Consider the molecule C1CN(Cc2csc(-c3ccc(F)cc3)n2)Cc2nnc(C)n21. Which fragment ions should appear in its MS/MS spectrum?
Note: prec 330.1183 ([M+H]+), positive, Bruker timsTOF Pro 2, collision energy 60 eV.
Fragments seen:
70.9949:100 122.0404:99 110.0715:61 137.0824:61 123.0670:60 138.0897:52 83.0480:33 111.0796:25 110.0592:22 96.0557:19 84.0558:16 192.0278:16 109.0763:11 165.0181:11 111.0668:9 95.0297:9
